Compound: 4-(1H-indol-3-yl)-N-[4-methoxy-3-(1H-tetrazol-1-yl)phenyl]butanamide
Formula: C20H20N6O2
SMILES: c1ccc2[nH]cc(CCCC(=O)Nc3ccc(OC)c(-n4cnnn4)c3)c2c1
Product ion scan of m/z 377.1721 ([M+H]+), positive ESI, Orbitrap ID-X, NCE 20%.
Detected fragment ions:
232.108	3
192.088	5	C8H10N5O+
186.091	100	C12H12NO+
175.074	2
168.081	4	C12H10N+
164.082	9
144.080	2	C10H10N+
139.087	4
133.063	4
